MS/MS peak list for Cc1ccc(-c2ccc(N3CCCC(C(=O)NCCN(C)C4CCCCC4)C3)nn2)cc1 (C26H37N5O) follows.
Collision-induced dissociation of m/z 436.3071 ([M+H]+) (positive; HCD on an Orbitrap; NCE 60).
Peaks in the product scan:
94.065/0.07
112.076/0.05
138.091/0.26
151.123/0.04
187.086/0.17
252.149/0.09
280.144/1.00
323.186/0.05
